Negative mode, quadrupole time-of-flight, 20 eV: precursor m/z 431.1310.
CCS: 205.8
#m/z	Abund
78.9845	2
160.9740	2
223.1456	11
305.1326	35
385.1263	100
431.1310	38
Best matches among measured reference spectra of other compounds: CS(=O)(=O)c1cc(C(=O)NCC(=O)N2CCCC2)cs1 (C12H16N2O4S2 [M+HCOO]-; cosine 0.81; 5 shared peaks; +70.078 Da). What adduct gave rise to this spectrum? [M+HCOO]-. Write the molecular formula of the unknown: C17H26N2O4S2. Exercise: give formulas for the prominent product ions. 385.1263 C17H25N2O4S2-, 305.1326 C16H21N2O2S-, 223.1456 C12H19N2O2-. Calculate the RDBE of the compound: 6. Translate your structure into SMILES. CS(=O)(=O)c1ccc(CNC(=O)NC2CCC3(CCOCC3)CC2)s1.
